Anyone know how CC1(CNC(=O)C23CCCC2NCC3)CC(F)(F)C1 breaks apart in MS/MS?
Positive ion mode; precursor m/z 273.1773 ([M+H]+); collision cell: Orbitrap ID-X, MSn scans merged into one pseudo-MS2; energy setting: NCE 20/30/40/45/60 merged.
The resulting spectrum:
+++ >30%: [110.0963 [C7H12N+], 273.1774 [C14H23F2N2O+]]
++ 5-30%: [67.0416 [C4H5N+], 78.9970, 82.0651 [C5H8N+], 139.0003]
+ <5%: [55.0542 [C4H7+], 69.0698 [C5H9+], 81.0699 [C6H9+], 97.0075, 123.0054, 138.0913 [C8H12NO+]]
